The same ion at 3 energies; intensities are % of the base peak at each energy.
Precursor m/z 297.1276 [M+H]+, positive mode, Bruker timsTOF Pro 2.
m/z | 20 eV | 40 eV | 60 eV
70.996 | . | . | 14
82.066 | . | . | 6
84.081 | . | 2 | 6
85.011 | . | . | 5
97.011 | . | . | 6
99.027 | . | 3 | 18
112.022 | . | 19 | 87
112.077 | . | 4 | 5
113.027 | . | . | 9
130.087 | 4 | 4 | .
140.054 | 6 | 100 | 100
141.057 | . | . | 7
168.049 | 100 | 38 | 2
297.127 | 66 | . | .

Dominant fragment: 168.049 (C8H10NOS+) at low energy, 140.054 (C7H10NS+) at high energy.
1. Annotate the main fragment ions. 168.049 C8H10NOS+; 140.054 C7H10NS+; 112.022 C5H6NS+
2. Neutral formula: C14H20N2O3S
3. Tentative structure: Cc1nc(CCCC(=O)N2CCC(C(=O)O)CC2)cs1
4. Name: 1-[4-(2-methyl-1,3-thiazol-4-yl)butanoyl]piperidine-4-carboxylic acid
